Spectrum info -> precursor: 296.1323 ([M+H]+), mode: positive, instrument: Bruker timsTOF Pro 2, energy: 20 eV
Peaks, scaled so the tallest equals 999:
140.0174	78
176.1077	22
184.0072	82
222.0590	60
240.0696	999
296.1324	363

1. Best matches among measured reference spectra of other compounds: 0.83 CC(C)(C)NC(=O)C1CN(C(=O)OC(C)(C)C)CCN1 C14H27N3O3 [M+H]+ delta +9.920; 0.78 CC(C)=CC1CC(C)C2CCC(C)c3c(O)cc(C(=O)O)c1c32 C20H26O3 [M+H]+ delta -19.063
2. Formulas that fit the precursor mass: C15H19ClFN3 (-0.4 ppm), C15H21NO3S (+2.7 ppm), C11H20F2N3O2P (-3.7 ppm), C11H21NO8 (-5.7 ppm); 20 CHNOPSFCl formulas within 10 ppm
3. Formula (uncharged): C15H21NO3S
4. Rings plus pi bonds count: 6
5. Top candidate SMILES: C1(C)CC1C(=O)Nc1ccc(S(=O)(=O)C(C)(C)C)cc1
